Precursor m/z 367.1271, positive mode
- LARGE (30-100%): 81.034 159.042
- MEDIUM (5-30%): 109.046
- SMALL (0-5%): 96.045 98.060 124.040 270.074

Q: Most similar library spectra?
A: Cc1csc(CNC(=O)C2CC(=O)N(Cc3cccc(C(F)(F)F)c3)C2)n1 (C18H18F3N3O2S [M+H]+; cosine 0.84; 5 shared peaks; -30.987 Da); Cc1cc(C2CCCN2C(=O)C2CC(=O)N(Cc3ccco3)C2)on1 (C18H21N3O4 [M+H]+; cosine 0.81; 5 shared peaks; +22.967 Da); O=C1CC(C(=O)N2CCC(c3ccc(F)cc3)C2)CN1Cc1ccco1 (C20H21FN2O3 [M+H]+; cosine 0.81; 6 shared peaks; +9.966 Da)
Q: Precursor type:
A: [M+H]+
Q: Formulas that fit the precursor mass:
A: C18H17F3N2O3 (+1.9 ppm), C24H18N2S (+2.1 ppm), C13H23F5N2S2 (-6.7 ppm), C8H21ClF2N8O2S (+9.1 ppm); 120 CHNOPSFCl formulas within 10 ppm
Q: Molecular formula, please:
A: C18H17F3N2O3
Q: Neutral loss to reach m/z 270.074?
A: C5H7NO
Q: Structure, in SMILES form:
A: O=C(NC(c1ccccc1)C(F)(F)F)C1CC(=O)N(Cc2ccco2)C1
Q: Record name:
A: 1-[(furan-2-yl)methyl]-5-oxo-N-(2,2,2-trifluoro-1-phenylethyl)pyrrolidine-3-carboxamide
Q: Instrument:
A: Bruker timsTOF Pro 2
Q: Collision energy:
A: 40 eV
Q: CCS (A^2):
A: 184.8
